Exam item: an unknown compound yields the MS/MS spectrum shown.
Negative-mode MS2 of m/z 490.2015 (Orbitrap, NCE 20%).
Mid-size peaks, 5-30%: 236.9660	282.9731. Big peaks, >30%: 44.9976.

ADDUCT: [M+HCOO]-
FORMULA: C23H31N3O4S
SMILES: COc1ccc(CCC(=O)NCCCS(=O)(=O)N2CCN(c3ccccc3)CC2)cc1
